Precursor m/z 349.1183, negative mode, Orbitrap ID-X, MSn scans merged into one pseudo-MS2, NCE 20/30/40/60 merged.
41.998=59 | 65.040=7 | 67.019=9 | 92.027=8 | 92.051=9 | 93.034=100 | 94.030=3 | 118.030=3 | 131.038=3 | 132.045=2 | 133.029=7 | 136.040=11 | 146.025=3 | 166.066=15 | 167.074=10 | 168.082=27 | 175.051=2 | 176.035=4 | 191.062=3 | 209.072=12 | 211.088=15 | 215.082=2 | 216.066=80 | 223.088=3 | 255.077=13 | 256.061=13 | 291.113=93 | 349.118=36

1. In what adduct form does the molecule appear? [M-H]-
2. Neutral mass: 350.1267
3. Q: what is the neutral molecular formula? C20H18N2O4
4. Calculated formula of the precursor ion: C20H17N2O4-
5. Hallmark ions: 41.998 = cyanate
6. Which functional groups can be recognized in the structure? amide, benzene ring, furan
7. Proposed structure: O=C(COc1ccccc1)Nc1cccc(C(=O)NCc2ccco2)c1
